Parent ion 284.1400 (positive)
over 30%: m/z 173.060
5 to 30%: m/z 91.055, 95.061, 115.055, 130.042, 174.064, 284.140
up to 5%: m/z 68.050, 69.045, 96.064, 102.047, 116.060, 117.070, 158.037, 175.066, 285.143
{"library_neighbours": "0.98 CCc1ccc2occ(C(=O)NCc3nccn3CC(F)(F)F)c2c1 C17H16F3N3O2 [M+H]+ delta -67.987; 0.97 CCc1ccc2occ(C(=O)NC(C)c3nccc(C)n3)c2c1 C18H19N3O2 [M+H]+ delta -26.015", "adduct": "[M+H]+", "formula": "C16H17N3O2", "diagnostic_ions": "91.055 = benzyl/tropylium", "smiles": "CCc1ccc2occ(C(=O)NCCc3cn[nH]c3)c2c1", "name": "5-ethyl-N-[2-(1H-pyrazol-4-yl)ethyl]-1-benzofuran-3-carboxamide", "instrument": "Bruker timsTOF Pro 2", "collision_energy": "stepped 20/40/60 eV", "ccs": "175.3"}
